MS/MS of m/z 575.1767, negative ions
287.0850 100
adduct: [2M-H]-
formula: C15H13FN2O3
instrument: Bruker timsTOF Pro 2
collision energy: 20 eV
ccs: 232.4
